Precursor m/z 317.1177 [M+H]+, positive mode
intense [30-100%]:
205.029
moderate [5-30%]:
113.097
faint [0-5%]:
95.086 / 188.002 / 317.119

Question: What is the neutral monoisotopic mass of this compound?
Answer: 316.1093
Question: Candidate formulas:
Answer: C13H20N2O5S (+3.6 ppm), C12H22ClFO6 (+4.8 ppm), C15H18F2O5 (-5.7 ppm); 60 CHNOPSFCl formulas within 10 ppm
Question: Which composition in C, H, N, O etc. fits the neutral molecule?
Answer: C13H20N2O5S
Question: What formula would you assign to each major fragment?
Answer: 205.029 C6H9N2O4S+, 188.002 C6H6NO4S+, 113.097 C7H13O+, 95.086 C7H11+
Question: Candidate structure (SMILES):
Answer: CCC1(NC(=O)c2cc(S(N)(=O)=O)c(C)o2)CCOCC1
Question: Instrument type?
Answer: Bruker timsTOF Pro 2
Question: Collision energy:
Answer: 20 eV
